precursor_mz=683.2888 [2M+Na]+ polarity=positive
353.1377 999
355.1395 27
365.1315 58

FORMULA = C17H19FN4O2
NAME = 3-[(5-cyclopropyl-1H-pyrazol-3-yl)formamido]-2-[(4-fluorophenyl)methyl]propanamide
SMILES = NC(=O)C(CNC(=O)c1cc(C2CC2)[nH]n1)Cc1ccc(F)cc1
INSTRUMENT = Bruker timsTOF Pro 2
COLLISION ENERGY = 20/40/60 eV combined
CCS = 271.8
